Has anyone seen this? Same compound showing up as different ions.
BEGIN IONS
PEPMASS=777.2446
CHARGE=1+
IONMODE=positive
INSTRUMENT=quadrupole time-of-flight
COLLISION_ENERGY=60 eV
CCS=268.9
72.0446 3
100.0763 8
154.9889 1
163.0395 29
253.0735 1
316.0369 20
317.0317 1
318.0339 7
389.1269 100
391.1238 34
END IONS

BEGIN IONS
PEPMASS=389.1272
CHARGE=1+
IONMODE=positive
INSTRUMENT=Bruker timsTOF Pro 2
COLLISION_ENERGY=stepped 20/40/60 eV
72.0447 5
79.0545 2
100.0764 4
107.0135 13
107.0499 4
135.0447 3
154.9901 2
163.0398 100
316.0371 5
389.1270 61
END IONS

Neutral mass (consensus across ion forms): 388.1187 from 777.2446 as [2M+H]+; 388.1199 from 389.1272 as [M+H]+
Based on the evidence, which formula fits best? C20H21ClN2O4
Main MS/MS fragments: from the [M+H]+ precursor, 316.0371 C16H11ClNO4+, 163.0398 C9H7O3+, 107.0135 C6H3O2+, 100.0764 C5H10NO+, 72.0447 C3H6NO+
Tentative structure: CCN(CC)C(=O)c1ccc(NC(=O)c2cccc3c2OCCO3)cc1Cl
